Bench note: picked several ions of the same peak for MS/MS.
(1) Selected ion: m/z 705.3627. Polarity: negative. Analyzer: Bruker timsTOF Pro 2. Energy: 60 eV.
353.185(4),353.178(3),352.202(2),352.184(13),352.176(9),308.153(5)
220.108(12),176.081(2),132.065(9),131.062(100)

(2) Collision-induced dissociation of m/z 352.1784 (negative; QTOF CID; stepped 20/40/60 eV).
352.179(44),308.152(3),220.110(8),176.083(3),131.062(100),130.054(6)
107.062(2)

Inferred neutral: 353.1850 from 705.3627 as [2M-H]-; 353.1857 from 352.1784 as [M-H]-
What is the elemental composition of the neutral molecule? C19H23N5O2. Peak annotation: from the [M-H]- precursor, 220.110 C11H14N3O2-, 176.083 C9H10N3O-, 131.062 C8H7N2-, 130.054 C8H6N2-. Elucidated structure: Cc1nc2ccccc2n1CCNC(=O)c1n[nH]c2c1CC(C)OC2C.
